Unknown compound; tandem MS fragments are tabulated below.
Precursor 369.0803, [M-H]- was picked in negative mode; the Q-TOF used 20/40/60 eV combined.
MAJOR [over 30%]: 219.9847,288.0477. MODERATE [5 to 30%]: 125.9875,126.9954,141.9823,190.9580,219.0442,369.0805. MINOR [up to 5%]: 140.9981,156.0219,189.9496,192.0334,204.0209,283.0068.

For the [M-H]- case the neutral comes to 369.0803 + 1.0073 = 370.0876 Da.
Taking C15H19ClN4O3S from the 155 candidates at 10 ppm (+2.5 ppm error, RDBE 8).
Subformula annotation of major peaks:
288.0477 C12H15ClNO3S-, loss of C3H3N3
283.0068 C10H8ClN4O2S-, loss of C5H10O
219.9847 C7H7ClNO3S-, loss of C8H11N3
190.9580 C6H4ClO3S-, loss of C9H14N4
126.9954 C6H4ClO-, loss of C9H14N4O2S
Match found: C15H19ClN4O3S / CN(Cc1nnc[nH]1)S(=O)(=O)c1cc(Cl)ccc1OCCC1CC1
